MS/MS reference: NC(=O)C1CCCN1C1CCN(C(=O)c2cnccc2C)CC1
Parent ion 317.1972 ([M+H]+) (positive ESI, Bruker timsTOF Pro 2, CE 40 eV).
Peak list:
strong (> 30 %)	120.045 [C7H6NO+] 110.097 [C7H12N+]
medium (5–30 %)	203.118 [C12H15N2O+] 92.050 [C6H6N+]
weak (≤ 5 %)	70.066 [C4H8N+]
Ion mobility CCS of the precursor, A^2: 181.9
